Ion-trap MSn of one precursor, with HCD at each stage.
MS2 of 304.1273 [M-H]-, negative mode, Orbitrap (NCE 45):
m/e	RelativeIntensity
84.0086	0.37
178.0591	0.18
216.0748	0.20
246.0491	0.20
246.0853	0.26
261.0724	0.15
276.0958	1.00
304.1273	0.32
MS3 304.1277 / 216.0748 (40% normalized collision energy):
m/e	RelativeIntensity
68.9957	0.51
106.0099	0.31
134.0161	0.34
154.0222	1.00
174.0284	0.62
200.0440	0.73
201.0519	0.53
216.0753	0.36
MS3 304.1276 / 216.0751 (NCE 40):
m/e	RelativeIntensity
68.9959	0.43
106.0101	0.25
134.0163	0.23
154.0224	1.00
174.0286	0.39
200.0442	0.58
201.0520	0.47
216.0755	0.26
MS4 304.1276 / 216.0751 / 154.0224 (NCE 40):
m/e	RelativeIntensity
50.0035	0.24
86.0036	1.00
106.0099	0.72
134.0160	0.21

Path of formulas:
C13H17F3N3O2-, minus C4H8O2 gives C9H9F3N3-
C13H17F3N3O2-, minus C4H8O2 gives C9H9F3N3-
Which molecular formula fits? C13H18F3N3O2. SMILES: O=C(Nc1c(C)c(C(F)(F)F)nn1C)C1(COC)CCC1.
